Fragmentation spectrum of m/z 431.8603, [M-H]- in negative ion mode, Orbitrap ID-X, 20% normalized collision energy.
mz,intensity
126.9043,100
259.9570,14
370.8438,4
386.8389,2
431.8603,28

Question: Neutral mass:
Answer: 432.8672
Question: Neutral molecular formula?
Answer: C9H9I2NO3
Question: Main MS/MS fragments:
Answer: 370.8438 C8H5I2O-; 259.9570 C8H7INO-
Question: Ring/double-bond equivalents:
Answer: 5
Question: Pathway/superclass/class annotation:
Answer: Amino acids and Peptides; Small peptides
Question: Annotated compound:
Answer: 3,5-Diiodo-L-tyrosine
Question: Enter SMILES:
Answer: NC(Cc1cc(I)c(O)c(I)c1)C(=O)O
